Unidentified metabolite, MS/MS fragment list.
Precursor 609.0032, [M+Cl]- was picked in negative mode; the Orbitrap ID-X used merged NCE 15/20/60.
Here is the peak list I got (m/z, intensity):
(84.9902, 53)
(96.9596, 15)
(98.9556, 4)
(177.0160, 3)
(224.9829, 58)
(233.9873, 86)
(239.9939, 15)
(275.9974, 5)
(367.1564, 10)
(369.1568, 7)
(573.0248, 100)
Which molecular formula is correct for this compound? C24H19Cl2F3N2O5S. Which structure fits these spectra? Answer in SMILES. O=S(=O)(NC1COCC(n2c3ccc(Cl)cc3c3cc(Cl)ccc32)C1O)c1ccc(OC(F)(F)F)cc1. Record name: Anticancer agent 7.
